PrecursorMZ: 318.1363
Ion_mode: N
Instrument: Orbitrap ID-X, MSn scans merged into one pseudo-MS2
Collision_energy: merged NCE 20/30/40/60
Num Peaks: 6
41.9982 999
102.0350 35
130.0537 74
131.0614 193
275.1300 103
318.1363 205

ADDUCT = [M-H]-
NEUTRAL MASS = 319.1433
PRECURSOR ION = C18H16N5O-
FRAGMENTS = 275.1300 C17H15N4-, 131.0614 C8H7N2-, 130.0537 C8H6N2-, 102.0350 C7H4N-, 41.9982 CNO-
NEUTRAL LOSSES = CHNO (isocyanic acid) to 275.1300
DIAGNOSTIC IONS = 41.9982 = cyanate
FORMULA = C18H17N5O
RDBE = 13
GROUPS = amide; benzene ring; imidazole
SMILES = Cc1nc2ccccc2n1Cc1nc2ccccc2n1CC(N)=O
